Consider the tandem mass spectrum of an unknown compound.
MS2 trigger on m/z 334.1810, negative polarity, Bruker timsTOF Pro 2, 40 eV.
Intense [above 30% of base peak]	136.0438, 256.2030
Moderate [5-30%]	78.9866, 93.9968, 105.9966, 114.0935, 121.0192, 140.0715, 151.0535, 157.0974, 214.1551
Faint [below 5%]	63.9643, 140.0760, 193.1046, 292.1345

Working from [M-H]-: M = 334.1810 + 1.0073 = 335.1883 Da.
Only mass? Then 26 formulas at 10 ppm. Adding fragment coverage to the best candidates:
C13H27FN5O2P -1.1 ppm, 93%
C14H29N3O4S +1.2 ppm, 99%
C12H26FN7OS -6.2 ppm, 88%
The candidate C14H29N3O4S wins on explained fragment intensity; error +1.2 ppm, RDBE 2.
Product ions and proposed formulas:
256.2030 C13H26N3O2-, loss of CH2O2S
214.1551 C10H20N3O2-, loss of C4H8O2S
157.0974 C7H13N2O2-, loss of C7H15NO2S
140.0715 C7H10NO2-, loss of C7H18N2O2S
136.0438 C4H10NO2S-, loss of C10H18N2O2
121.0192 C3H7NO2S-, loss of C11H21N2O2
78.9866 CH3O2S-, loss of C13H25N3O2
Confirmed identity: 2,2-dimethyl-N-[({3-[N-(propan-2-yl)methanesulfonamido]propyl}carbamoyl)methyl]propanamide, C14H29N3O4S, CC(C)(C)C(=O)NCC(=O)NCCCN(C(C)C)S(C)(=O)=O
